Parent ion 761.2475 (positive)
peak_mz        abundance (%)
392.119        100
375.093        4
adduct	[2M+Na]+
formula	C20H17F2N3O2
instrument	Bruker timsTOF Pro 2
collision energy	40 eV
ccs	251.8
